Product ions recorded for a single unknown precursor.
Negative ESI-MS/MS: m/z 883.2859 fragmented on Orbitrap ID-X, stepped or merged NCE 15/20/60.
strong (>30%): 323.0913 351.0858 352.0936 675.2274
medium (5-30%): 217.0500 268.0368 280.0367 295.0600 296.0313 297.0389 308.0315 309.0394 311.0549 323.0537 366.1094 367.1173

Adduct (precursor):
[M+HCOO]-
Exact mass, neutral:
838.2895
The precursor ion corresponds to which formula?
C40H51O22-
What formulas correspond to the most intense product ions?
675.2274 C33H39O15-; 367.1173 C21H19O6-; 366.1094 C21H18O6-
How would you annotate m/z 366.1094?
C21H18O6-
Loss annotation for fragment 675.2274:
C7H12O7
Which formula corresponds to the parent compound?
C39H50O20
In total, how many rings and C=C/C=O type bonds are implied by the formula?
15
Class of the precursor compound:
Flavonoids / Flavonoid glycosides
Which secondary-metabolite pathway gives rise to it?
Shikimates and Phenylpropanoids > Flavonoids > Flavonols
Detected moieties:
phenol, alcohol, methoxy, glycoside, benzene ring, prenyl
2D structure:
COc1ccc(-c2oc3c(CC=C(C)C)c(OC4OC(CO)C(O)C(O)C4O)cc(O)c3c(=O)c2OC2OC(C)C(O)C(O)C2OC2OC(CO)C(O)C(O)C2O)cc1
Compound:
Epimedin A
